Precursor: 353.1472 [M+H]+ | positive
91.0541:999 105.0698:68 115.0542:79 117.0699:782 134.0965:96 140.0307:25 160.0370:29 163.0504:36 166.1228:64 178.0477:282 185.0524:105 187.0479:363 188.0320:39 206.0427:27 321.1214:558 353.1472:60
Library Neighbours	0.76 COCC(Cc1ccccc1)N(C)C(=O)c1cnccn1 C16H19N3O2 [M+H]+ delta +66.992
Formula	C18H19F3N2O2
Precursor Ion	C18H20F3N2O2+
Smiles	C(C(=O)NC(COC)Cc1ccccc1)c1cccc(C(F)(F)F)n1
Instrument	Orbitrap ID-X
Collision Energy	NCE 20/30/60 merged
